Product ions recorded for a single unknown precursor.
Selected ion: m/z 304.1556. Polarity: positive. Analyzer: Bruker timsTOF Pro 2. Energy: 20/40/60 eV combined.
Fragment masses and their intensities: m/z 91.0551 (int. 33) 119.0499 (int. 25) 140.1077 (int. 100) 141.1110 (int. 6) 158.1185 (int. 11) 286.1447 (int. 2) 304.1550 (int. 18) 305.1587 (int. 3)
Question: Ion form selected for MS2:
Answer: [M+H]+
Question: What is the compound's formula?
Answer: C17H21NO4
Question: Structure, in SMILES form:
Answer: O=C(O)CCC1CCCCN1C(=O)C1COc2ccccc21
